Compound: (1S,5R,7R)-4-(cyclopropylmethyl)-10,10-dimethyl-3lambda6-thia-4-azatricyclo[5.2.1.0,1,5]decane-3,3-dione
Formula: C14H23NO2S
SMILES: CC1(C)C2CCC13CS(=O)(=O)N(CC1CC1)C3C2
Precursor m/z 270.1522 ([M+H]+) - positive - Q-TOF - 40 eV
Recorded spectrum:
intense at m/z 79.055 [C6H7+], 91.055 [C7H7+], 93.071 [C7H9+], 107.086 [C8H11+], 109.102 [C8H13+], 135.118 [C10H15+].
moderate at m/z 67.055 [C5H7+], 77.039 [C6H5+], 81.070 [C6H9+], 95.086 [C7H11+], 96.081 [C6H10N+], 105.071 [C8H9+].
